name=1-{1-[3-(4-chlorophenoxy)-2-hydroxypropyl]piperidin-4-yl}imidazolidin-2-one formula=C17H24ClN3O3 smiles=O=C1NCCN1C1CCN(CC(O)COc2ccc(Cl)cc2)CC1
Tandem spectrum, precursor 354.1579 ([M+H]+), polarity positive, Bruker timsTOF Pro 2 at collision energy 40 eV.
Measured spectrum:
strong (>30%): 98.097 [C6H12N+] 268.111 [C14H19ClNO2+]
medium (5-30%): 91.056 [C7H7+] 96.082 [C6H10N+] 97.090 [C6H11N+] 125.072 [C6H9N2O+] 127.100 [C7H13NO+] 139.087 [C7H11N2O+] 153.103 [C8H13N2O+] 167.028 [C9H8ClO+] 266.094 [C14H17ClNO2+] 354.159 [C17H25ClN3O3+]
weak (<5%): 84.082 [C5H10N+] 100.077 [C5H10NO+] 122.097 [C8H12N+] 124.111 [C8H14N+] 140.108 [C8H14NO+] 141.011 [C7H6ClO+] 182.130 [C9H16N3O+] 214.064 [C10H13ClNO2+]
